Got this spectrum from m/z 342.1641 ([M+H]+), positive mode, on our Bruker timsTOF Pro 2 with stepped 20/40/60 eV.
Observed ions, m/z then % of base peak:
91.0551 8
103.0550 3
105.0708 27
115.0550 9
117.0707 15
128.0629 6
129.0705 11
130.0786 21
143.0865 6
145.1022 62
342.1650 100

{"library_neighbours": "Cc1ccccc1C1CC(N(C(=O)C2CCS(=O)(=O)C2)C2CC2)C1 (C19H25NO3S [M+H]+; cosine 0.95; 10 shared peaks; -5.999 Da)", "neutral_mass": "341.1562", "formula": "C19H23N3OS", "precursor_ion": "C19H24N3OS+", "smiles": "CCc1nnsc1C(=O)N(C1CC1)C1CC(c2ccccc2C)C1"}
